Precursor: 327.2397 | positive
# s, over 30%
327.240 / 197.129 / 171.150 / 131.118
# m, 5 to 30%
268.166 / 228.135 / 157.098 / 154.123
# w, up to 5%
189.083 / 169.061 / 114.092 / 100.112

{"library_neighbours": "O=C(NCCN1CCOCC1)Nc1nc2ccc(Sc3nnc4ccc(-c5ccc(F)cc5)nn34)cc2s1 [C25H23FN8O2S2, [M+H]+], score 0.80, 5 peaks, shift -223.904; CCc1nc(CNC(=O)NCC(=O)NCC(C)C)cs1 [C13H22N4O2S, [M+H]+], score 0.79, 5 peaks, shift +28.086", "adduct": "[M+H]+", "neutral_mass": "326.2318", "formula": "C16H30N4O3", "smiles": "N1(C(=O)CCNC(=O)NCCC(=O)NC(C)C)CCCCCC1", "instrument": "Bruker timsTOF Pro 2", "collision_energy": "20 eV", "ccs": "185.4"}
